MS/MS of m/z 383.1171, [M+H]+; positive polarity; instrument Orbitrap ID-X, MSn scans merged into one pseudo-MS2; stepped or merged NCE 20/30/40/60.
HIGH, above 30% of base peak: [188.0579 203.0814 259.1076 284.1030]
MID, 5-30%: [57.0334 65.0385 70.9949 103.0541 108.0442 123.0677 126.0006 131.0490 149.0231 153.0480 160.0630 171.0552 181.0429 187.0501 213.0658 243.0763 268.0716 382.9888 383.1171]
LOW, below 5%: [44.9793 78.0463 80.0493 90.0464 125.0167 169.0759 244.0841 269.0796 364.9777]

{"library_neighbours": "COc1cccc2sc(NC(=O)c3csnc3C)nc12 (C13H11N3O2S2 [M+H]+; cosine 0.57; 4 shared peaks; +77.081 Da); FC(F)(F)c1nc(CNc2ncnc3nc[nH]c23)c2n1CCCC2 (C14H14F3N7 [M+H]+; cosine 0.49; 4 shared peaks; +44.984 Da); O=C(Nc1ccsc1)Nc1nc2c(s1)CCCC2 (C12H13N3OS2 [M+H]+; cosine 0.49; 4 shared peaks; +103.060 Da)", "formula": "C19H18N4O3S", "fragments": "284.1030 C15H14N3O3+; 268.0716 C14H10N3O3+; 213.0658 C12H9N2O2+; 203.0814 C11H11N2O2+; 188.0579 C10H8N2O2+; 187.0501 C10H7N2O2+; 181.0429 C8H9N2OS+; 126.0006 C5H4NOS+", "smiles": "COc1ccccc1-c1ccc(=O)n(C2CN(C(=O)c3scnc3C)C2)n1"}
